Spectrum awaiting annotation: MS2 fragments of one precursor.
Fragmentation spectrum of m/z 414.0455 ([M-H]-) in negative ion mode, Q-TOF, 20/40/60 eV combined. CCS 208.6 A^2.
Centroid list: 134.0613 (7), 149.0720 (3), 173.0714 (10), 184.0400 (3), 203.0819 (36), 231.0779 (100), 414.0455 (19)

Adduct [M-H]- -> M = 414.0455 + 1.0073 = 415.0528 Da
Allowing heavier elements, C19H18BrN3O3 fits at -0.9 ppm (RDBE 12).
Here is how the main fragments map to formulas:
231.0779 C12H11N2O3-, loss of C7H6BrN
203.0819 C11H11N2O2-, loss of C8H6BrNO
184.0400 C11H6NO2-, loss of C8H11BrN2O
173.0714 C10H9N2O-, loss of C9H8BrNO2
134.0613 C8H8NO-, loss of C11H9BrN2O2
Annotation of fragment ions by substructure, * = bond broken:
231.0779 *C(=O)CC(*)C(=O)Nc1cnc2c(c1)COCC2
184.0400 *C(=O)C1CC(=O)N(c2cccc(*)c2)C1
134.0613 *c1cnc2c(c1)COCC2
Compound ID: 1-(3-bromophenyl)-5-oxo-N-{5H,7H,8H-pyrano[4,3-b]pyridin-3-yl}pyrrolidine-3-carboxamide; molecular formula C19H18BrN3O3; SMILES O=C(Nc1cnc2c(c1)COCC2)C1CC(=O)N(c2cccc(Br)c2)C1
